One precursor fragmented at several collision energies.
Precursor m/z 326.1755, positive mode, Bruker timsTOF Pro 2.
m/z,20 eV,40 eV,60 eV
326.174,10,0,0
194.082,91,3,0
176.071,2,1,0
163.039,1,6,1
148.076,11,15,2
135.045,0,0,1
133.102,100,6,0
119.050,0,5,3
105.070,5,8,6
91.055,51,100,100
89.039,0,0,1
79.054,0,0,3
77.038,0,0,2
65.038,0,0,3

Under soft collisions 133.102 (C10H13+) leads; under hard collisions 91.055 (C7H7+) leads.
- Ion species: [M+H]+
- Which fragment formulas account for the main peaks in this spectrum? 194.082 C10H12NO3+; 148.076 C9H10NO+; 133.102 C10H13+; 91.055 C7H7+
- What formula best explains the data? C20H23NO3
- Putative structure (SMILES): CC(C)C(c1ccccc1)N(C)C(=O)c1cccc(CC(=O)O)c1
